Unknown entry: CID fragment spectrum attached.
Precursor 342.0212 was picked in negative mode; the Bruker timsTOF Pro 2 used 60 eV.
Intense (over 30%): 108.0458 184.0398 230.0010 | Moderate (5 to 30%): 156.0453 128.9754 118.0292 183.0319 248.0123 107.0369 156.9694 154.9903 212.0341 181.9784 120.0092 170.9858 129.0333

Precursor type [M-H]-; M(neutral) = 342.0212 + 1.0073 = 343.0285 Da.
112 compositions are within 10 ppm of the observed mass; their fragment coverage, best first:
C14H14ClNO5S +1.0 ppm, 100%
C12H13N3O5S2 -3.5 ppm, 100%
C8H9F4N7S2 -3.6 ppm, 100%
Tie-break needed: C14H14ClNO5S = C12H13N3O5S2 on fragment coverage. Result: C14H14ClNO5S (+1.0 ppm, RDBE 8).
Interpretation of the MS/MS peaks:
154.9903 C7H4ClO2-, loss of C7H9NO3S
108.0458 C6H6NO-, loss of C8H7ClO4S
Here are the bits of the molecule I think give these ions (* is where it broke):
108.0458 *Nc1cccc(O)c1
Verdict: COc1cc(S(=O)(=O)Nc2cccc(O)c2)c(OC)cc1Cl (formula C14H14ClNO5S).
